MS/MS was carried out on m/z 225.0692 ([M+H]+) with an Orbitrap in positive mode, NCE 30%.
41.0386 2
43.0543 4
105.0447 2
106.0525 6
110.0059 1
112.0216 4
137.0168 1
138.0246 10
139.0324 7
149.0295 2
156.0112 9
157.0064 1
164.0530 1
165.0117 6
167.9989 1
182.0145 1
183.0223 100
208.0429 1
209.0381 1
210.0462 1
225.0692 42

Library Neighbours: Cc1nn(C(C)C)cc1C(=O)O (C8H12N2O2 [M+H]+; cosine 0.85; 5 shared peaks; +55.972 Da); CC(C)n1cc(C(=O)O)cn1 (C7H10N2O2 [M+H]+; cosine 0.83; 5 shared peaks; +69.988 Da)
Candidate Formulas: C10H12N2O2S (-0.1 ppm), C8H6F2N6 (-1.2 ppm), C8H14FO4P (+2.5 ppm); 8 CHNOPSFCl formulas within 5 ppm
Formula: C10H12N2O2S
Fragments: 183.0223 C7H7N2O2S+; 165.0117 C7H5N2OS+; 139.0324 C6H7N2S+; 138.0246 C6H6N2S+; 43.0543 C3H7+
Smiles: CC(C)c1nn(C)c2sc(C(=O)O)cc12
